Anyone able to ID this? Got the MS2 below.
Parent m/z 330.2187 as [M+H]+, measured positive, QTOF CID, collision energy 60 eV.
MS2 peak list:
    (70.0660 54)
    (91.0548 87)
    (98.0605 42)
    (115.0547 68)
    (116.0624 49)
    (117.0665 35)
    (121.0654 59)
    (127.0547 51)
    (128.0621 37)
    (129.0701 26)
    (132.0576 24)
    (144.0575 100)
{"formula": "C19H27N3O2", "groups": "methoxy; tertiary amine; urea; benzene ring; pyrrolidine", "smiles": "N(C(=O)N(C)CC=C)C1CCN(C2CC2)C1c1cccc(OC)c1"}
